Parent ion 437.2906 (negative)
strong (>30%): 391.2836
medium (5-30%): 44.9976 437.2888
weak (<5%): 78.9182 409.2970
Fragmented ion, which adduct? [M+HCOO]-
What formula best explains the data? C24H40O4
Identify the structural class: Lipids and lipid-like molecules > Steroids and steroid derivatives > Bile acids, alcohols and derivatives
Identify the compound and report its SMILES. CC(CCC(=O)O)C1CCC2C3C(O)CC4CC(O)CCC4(C)C3CCC12C
Found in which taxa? Homo sapiens
Instrument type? Orbitrap ID-X
Which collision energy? NCE 15
